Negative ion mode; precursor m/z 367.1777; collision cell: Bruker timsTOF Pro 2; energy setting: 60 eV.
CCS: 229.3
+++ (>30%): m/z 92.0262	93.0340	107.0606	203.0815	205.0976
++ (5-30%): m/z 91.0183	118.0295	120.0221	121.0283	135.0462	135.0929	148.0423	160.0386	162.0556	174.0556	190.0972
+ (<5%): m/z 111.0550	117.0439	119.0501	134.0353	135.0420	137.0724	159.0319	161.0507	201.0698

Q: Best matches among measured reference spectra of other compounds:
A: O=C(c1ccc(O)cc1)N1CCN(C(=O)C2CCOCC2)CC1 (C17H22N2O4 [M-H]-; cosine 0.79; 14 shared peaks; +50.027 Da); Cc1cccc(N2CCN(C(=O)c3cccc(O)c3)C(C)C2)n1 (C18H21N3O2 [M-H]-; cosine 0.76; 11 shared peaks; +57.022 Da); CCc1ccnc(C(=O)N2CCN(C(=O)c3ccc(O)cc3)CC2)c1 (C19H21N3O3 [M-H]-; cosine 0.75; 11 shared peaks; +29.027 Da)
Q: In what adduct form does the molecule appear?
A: [M-H]-
Q: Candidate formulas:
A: C20H24N4O3 (+0.4 ppm), C12H25F5N4O3 (+0.8 ppm), C17H31ClF2N2S (-4.0 ppm), C18H31F3S2 (+8.3 ppm); 57 CHNOPSFCl formulas within 10 ppm
Q: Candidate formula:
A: C20H24N4O3
Q: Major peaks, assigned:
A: 205.0976 C11H13N2O2-; 203.0815 C11H11N2O2-; 93.0340 C6H5O-
Q: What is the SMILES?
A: Oc1ccc(C(=O)N2CCN(C(=O)c3cnc(C)nc3C(C)C)CC2)cc1
